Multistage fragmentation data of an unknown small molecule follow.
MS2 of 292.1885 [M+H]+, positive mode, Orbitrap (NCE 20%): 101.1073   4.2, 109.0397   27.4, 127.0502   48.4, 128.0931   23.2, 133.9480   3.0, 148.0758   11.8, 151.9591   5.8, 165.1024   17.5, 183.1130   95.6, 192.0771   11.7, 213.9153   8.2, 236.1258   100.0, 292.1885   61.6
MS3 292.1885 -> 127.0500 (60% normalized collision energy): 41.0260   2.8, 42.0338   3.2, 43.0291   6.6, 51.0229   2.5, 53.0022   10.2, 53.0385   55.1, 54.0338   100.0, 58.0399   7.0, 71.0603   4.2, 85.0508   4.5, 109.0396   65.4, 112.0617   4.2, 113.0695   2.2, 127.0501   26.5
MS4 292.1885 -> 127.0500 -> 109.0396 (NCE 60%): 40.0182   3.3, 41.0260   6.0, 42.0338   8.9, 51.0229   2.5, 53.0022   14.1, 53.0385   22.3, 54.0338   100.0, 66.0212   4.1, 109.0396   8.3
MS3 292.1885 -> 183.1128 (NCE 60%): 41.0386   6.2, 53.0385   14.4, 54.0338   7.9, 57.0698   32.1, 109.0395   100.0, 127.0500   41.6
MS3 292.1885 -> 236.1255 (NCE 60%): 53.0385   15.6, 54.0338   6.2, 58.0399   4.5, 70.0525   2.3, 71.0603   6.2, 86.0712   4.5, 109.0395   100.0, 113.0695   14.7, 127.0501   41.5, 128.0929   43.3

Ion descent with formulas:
C13H22N7O+ -(C4H8)-> C9H14N7O+
1. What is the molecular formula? C13H21N7O
2. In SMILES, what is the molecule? c1(NC(=O)c2cc(C)n(C(C)(C)C)n2)nc(N(C)C)n[nH]1
